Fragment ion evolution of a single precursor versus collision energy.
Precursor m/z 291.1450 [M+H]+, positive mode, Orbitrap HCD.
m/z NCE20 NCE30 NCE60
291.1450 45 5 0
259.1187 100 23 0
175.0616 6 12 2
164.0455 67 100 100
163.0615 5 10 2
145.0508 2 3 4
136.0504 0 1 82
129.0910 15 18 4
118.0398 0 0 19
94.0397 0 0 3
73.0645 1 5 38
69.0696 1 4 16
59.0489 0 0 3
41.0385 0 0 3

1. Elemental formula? C14H18N4O3
2. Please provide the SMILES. COC(=O)C(C)(C)CCNC(=O)c1ccnc2nc[nH]c12
